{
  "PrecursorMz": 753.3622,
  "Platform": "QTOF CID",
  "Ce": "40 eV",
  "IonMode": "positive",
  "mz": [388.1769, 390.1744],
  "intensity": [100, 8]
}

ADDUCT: [2M+Na]+
NEUTRAL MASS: 365.1870
FORMULA: C19H28ClN3O2
RDBE: 7
